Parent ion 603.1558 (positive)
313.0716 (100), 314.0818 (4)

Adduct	[2M+Na]+
Formula	C15H15ClN2O2
Instrument	Bruker timsTOF Pro 2
Collision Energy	40 eV
Ccs	236.5
